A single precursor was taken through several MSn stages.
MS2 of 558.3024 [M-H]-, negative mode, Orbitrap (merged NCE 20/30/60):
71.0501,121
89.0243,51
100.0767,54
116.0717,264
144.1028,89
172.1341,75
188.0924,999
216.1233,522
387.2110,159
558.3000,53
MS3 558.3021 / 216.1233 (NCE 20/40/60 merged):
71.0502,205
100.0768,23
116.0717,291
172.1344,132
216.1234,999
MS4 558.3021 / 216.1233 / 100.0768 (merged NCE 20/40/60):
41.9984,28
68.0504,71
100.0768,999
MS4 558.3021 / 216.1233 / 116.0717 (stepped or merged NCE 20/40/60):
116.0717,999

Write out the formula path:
C26H44N3O10-, minus C16H26N2O6 gives C10H18NO4-, minus C5H8O3 gives C5H10NO-
C26H44N3O10-, minus C16H26N2O6 gives C10H18NO4-, minus C5H8O2 gives C5H10NO2-
{"formula": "C26H45N3O10", "class": "Peptidomimetics / Depsipeptides", "smiles": "C(C)(C)C(NC(=O)C(C)OC(=O)C(NC(=O)C(OC(=O)C(NC(=O)C(C)O)C(C)C)C(C)C)C(C)C)C(=O)O"}
